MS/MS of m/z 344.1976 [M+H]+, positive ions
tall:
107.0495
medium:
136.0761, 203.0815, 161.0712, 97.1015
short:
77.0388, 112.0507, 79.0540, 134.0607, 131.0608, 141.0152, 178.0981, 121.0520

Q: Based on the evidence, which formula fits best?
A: C19H25N3O3
Q: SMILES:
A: c1cccc(OC)c1C(NC(=O)CC1CCCCC1)c1noc(C)n1
Q: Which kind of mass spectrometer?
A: Bruker timsTOF Pro 2
Q: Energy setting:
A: 40 eV
Q: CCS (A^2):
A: 184.0
